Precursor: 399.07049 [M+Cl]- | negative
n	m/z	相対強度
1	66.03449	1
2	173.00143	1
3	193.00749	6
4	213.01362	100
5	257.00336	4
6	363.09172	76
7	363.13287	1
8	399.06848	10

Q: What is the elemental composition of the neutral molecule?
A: C16H14F6N2O
Q: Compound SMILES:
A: O=C(NCCCn1cccc1)c1cc(C(F)(F)F)cc(C(F)(F)F)c1
Q: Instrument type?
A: Orbitrap ID-X
Q: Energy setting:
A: stepped or merged NCE 15/20/60
